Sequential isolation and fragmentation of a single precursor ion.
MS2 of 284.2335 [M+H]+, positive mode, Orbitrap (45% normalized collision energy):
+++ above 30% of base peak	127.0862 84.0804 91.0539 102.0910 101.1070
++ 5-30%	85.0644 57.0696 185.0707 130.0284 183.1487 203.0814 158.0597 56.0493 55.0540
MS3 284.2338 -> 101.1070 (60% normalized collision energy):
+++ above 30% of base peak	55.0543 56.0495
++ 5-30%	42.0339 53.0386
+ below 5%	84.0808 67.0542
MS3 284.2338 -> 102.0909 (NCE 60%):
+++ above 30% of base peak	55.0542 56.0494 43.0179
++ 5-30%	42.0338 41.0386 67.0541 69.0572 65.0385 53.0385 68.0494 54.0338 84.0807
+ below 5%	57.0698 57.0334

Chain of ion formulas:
C15H30N3O2+ -(C10H17NO2)-> C5H13N2+
C15H30N3O2+ -(C10H18N2O)-> C5H12NO+
Question: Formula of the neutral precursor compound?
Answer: C15H29N3O2
Question: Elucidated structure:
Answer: CC(C)(C)N1CCC(NC(=O)NCC2CCCO2)CC1
